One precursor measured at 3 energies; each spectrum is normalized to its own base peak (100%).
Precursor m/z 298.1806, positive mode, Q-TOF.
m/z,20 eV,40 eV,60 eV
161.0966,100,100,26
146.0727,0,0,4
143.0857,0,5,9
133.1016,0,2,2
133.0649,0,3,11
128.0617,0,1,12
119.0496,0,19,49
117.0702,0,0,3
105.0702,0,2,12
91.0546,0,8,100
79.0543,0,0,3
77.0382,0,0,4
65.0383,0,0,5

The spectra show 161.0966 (C11H13O+) as the strongest signal at low energy, with 91.0546 (C7H7+) taking its place at high energy.
Adduct	[M+H]+
Fragments	161.0966 C11H13O+; 133.0649 C9H9O+; 128.0617 C10H8+; 119.0496 C8H7O+; 105.0702 C8H9+; 91.0546 C7H7+
Formula	C19H23NO2
Smiles	CC1(C)Cc2cc(CNCc3ccccc3CO)ccc2O1
